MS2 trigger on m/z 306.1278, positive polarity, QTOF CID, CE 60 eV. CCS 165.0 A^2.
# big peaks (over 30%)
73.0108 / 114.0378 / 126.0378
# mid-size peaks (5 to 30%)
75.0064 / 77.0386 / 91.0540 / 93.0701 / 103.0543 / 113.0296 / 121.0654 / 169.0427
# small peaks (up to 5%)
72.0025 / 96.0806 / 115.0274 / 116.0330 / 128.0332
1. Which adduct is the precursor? [M+H]+
2. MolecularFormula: C15H19N3O2S
3. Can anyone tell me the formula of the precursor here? C15H20N3O2S+
4. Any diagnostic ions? 91.0540 = benzyl/tropylium; 77.0386 = phenyl
5. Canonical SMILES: Cc1cnc(CCNC(=O)NCCc2ccc(O)cc2)s1
